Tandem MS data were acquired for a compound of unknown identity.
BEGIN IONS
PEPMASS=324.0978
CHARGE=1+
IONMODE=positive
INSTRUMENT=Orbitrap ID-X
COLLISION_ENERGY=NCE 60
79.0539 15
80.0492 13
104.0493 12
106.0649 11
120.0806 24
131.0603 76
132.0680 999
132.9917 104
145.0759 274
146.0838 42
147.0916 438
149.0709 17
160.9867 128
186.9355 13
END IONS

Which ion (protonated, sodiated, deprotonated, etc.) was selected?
[M+H]+
Give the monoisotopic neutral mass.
323.0904
Give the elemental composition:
C15H15F2N3OS
Identify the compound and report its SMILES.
C(NC(=O)c1ccsc1C(F)F)(c1nccc(C)n1)C1CC1
